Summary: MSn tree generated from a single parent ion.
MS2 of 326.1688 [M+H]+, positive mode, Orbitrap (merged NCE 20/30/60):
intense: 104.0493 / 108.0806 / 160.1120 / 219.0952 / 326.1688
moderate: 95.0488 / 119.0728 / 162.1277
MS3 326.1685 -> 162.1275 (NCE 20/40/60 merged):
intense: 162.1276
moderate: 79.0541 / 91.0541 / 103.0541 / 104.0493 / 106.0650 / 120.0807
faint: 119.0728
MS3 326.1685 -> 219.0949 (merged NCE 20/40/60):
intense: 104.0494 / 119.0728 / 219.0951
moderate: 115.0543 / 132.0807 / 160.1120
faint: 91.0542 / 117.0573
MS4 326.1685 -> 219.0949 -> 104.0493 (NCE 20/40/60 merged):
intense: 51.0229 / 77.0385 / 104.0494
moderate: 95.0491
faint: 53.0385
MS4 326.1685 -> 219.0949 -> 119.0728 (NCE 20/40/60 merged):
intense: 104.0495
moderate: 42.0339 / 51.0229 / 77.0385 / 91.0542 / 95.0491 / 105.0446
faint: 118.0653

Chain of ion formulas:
C19H24N3S+ -(C8H8N2S)-> C11H16N+
C19H24N3S+ -(C7H9N)-> C12H15N2S+ -(C5H9NS)-> C7H6N+
C19H24N3S+ -(C7H9N)-> C12H15N2S+ -(C4H6NS)-> C8H9N+
1. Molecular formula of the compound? C19H23N3S
2. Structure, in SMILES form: CCCCC(=NNC(=S)Nc1cccc(C)c1)c1ccccc1
3. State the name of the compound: 1-phenyl-1-pentanone N-(3-methylphenyl)thiosemicarbazone
